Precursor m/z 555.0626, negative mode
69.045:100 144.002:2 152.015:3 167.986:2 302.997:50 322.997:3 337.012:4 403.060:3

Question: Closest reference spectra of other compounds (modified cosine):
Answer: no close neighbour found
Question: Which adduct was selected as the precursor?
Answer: [M+Cl]-
Question: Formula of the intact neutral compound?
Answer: C21H18ClF5N4O4
Question: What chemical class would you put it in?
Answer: Benzene and substituted derivatives / Anilides
Question: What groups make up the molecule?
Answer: amide, alcohol, benzene ring, trifluoromethyl, aryl fluoride, aryl chloride
Question: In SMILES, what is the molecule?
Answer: CCn1c(CO)nn(-c2cc(OC(C)C(F)(F)F)c(C(=O)Nc3c(F)cccc3Cl)cc2F)c1=O
Question: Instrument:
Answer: Orbitrap ID-X
Question: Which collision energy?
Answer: 60% (normalized)
